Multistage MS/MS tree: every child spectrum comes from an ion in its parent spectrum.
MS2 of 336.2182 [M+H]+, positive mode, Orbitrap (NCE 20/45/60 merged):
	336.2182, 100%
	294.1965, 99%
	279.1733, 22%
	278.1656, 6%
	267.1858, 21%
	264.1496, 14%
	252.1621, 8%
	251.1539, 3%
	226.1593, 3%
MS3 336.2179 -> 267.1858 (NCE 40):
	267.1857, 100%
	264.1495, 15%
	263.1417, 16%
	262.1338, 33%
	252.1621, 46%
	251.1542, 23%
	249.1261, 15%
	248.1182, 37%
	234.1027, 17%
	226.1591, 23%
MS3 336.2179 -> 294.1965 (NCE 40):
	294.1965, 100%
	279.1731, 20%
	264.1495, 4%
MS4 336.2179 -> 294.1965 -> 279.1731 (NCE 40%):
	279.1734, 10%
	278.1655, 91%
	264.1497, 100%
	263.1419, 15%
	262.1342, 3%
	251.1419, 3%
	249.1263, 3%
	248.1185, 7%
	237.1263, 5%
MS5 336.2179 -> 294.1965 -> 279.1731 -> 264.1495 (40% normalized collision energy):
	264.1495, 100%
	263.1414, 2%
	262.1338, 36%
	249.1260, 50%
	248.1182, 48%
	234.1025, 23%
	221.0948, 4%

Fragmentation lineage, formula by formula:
C20H26N5+ -(C2H3N3)-> C18H23N2+
C20H26N5+ -(CH2N2)-> C19H24N3+ -(CH3)-> C18H21N3+ -(CH3)-> C17H18N3+
Formula: C20H25N5
Annotation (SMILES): CC(C)(C)c1ccnc(-c2cc(C(C)(C)C)cc(C(N)=NC#N)n2)c1
